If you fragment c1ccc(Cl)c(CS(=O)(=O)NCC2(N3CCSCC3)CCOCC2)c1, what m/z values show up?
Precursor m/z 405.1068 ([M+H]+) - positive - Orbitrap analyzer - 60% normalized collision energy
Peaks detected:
125.0148 (100), 104.0525 (38), 76.0212 (9), 97.0644 (5), 44.0493 (3), 82.0648 (3), 84.0803 (2), 67.0539 (2)
